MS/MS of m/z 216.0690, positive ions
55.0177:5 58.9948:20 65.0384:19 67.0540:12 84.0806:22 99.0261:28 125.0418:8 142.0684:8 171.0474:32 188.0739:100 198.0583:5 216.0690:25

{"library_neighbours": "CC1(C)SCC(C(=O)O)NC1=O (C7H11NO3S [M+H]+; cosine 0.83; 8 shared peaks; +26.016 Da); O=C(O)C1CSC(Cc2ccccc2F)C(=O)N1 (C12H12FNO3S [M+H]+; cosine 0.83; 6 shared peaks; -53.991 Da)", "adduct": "[M+H]+", "formula": "C9H13NO3S", "fragments": "188.0739 C8H14NO2S+, 171.0474 C8H11O2S+, 99.0261 C5H7S+", "groups": "carboxylic acid, lactam, thioether", "smiles": "O=C(O)C1CSC2(CCCC2)C(=O)N1", "name": "(8S)-10-OXO-6-THIA-9-AZASPIRO[4.5]DECANE-8-CARBOXYLIC ACID", "instrument": "Orbitrap ID-X, MSn scans merged into one pseudo-MS2", "collision_energy": "merged NCE 20/30/40/60"}
